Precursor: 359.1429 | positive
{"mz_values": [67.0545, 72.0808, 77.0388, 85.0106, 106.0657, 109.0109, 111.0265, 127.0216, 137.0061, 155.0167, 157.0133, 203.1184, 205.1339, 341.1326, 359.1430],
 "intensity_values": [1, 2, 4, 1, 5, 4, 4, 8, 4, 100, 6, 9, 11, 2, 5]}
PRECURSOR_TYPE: [M+H]+. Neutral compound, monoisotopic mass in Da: 358.1351. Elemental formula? C19H22N2O3S. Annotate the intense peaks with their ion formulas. 205.1339 C12H17N2O+; 203.1184 C12H15N2O+; 155.0167 C7H7O2S+; 137.0061 C7H5OS+; 127.0216 C6H7OS+; 111.0265 C6H7S+; 106.0657 C7H8N+; 77.0388 C6H5+. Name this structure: 4-{[ethyl(2-oxo-1-phenylpyrrolidin-3-yl)amino]methyl}-5-methylthiophene-2-carboxylic acid. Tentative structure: CCN(Cc1cc(C(=O)O)sc1C)C1CCN(c2ccccc2)C1=O. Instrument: Bruker timsTOF Pro 2. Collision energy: 20/40/60 eV combined. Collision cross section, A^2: 187.6.
